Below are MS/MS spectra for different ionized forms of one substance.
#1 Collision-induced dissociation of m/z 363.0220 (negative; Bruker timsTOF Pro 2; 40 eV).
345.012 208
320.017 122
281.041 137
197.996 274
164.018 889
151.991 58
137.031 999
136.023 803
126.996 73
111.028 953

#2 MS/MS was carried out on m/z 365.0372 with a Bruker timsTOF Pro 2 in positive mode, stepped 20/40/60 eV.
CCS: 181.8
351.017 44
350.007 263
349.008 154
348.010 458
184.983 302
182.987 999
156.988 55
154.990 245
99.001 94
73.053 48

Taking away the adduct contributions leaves 364.0293 from 363.0220 as [M-H]-, 364.0299 from 365.0372 as [M+H]+.
1. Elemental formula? C16H13ClN2O4S
2. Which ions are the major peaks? from the [M-H]- precursor, 345.012 C16H10ClN2O3S-, 197.996 C8H5ClNO3-, 164.018 C8H6NOS-, 137.031 C7H7NS-, 136.023 C7H6NS-
3. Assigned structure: NC(=O)c1c(NC(=O)c2cc(Cl)c3c(c2)OCO3)sc2c1CCC2
